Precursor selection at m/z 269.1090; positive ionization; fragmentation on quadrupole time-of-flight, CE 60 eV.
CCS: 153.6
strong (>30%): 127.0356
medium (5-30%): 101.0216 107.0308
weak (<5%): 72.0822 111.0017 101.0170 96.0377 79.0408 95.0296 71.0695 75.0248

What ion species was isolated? [M+H]+
What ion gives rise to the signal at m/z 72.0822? C4H10N+
Elemental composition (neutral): C13H14F2N2O2
Calculate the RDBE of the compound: 7
In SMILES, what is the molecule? CN(CC=C)C(=O)NC1COc2cc(F)cc(F)c21
